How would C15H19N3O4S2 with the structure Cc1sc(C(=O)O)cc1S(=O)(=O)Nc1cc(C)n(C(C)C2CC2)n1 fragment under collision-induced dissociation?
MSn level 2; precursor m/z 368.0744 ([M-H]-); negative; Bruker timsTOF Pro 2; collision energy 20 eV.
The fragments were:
major (>30%): [324.084 [C14H18N3O2S2-]]
moderate (5-30%): [256.022 [C9H10N3O2S2-], 160.974 [C5H5O2S2-], 139.065]
minor (<5%): [255.014, 175.985 [C5H6NO2S2-]]
CCS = 259.8
